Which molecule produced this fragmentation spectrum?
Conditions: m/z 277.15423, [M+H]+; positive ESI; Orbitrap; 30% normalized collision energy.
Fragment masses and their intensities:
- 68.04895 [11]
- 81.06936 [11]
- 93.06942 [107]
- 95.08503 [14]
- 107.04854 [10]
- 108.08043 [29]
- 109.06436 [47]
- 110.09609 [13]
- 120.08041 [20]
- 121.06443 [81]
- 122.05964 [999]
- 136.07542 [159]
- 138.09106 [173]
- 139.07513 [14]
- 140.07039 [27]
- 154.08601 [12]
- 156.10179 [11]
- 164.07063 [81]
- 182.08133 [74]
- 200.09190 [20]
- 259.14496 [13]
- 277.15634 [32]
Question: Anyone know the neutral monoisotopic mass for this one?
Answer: 276.1474
Question: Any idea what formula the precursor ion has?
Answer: C15H21N2O3+
Question: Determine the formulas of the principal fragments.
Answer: 164.07063 C9H10NO2+; 138.09106 C8H12NO+; 136.07542 C8H10NO+; 122.05964 C7H8NO+; 93.06942 C7H9+
Question: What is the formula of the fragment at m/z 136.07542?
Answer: C8H10NO+
Question: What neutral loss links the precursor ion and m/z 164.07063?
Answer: C6H11NO
Question: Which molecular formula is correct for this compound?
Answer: C15H20N2O3
Question: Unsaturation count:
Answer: 7
Question: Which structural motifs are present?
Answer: carboxylic acid; amide; piperidine
Question: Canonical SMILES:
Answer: Cc1cc(C(=O)N2CCC3(CC2)CC3C(=O)O)c(C)[nH]1
